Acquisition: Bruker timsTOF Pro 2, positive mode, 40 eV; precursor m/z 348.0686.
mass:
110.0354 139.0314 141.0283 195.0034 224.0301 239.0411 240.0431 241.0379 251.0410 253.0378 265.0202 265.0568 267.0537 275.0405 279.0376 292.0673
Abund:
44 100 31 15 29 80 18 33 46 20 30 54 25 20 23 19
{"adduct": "[M+H]+", "candidate_formulas": "C9H13ClF3N5O4 (+1.5 ppm), C15H14ClN5OS (+1.6 ppm), C9H18FN3O6S2 (-2.3 ppm), C12H12ClF6N3 (-3.1 ppm), C13H10FN7O2S (+3.6 ppm); 101 CHNOPSFCl formulas within 10 ppm", "formula": "C15H14ClN5OS", "fragments": "239.0411 C11H12ClN2S+; 139.0314 C8H8Cl+; 110.0354 C4H4N3O+", "rdbe": "11", "smiles": "Cc1cccc(Cc2cnc(NC(=O)c3n[nH]nc3C)s2)c1Cl", "name": "N-{5-[(2-chloro-3-methylphenyl)methyl]-1,3-thiazol-2-yl}-5-methyl-2H-1,2,3-triazole-4-carboxamide"}
